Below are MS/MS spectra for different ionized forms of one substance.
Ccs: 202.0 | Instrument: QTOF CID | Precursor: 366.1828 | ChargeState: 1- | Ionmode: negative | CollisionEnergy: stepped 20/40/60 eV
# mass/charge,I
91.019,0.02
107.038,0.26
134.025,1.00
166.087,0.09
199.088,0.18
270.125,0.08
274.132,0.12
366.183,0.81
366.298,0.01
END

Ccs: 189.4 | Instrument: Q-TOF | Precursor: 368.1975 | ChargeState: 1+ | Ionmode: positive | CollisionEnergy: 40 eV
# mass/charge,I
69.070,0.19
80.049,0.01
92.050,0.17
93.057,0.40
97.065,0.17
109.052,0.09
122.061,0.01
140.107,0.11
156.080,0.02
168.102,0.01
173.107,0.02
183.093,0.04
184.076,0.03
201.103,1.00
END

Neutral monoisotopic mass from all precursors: 367.1901 from 366.1828 as [M-H]-, 367.1902 from 368.1975 as [M+H]+.
1. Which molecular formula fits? C21H25N3O3
2. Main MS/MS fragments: from the [M+H]+ precursor, 201.103 C12H13N2O+, 97.065 C6H9O+, 93.057 C6H7N+, 92.050 C6H6N+, 69.070 C5H9+
3. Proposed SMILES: CC(NC(=O)C1CCCC1)C(=O)Nc1cccc(OCc2ccccn2)c1
4. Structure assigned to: 2-(cyclopentylformamido)-N-{3-[(pyridin-2-yl)methoxy]phenyl}propanamide
